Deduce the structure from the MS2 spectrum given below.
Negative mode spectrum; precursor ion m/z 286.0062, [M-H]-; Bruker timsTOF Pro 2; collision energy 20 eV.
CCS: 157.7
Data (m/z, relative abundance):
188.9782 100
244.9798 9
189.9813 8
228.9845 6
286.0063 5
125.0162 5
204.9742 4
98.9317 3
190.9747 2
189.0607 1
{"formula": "C10H10ClN3O3S", "smiles": "Cc1ccc(Cl)c(S(=O)(=O)Nc2nonc2C)c1"}
